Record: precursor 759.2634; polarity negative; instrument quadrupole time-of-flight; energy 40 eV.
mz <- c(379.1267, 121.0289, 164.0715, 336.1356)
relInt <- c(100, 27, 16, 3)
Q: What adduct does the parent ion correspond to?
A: [2M-H]-
Q: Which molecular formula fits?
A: C19H19F3N2O3
Q: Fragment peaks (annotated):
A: 164.0715 C9H10NO2-; 121.0289 C7H5O2-
Q: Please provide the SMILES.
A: O=C(NCCc1ccc(C(F)(F)F)cc1)N1CCOc2cc(O)ccc2C1
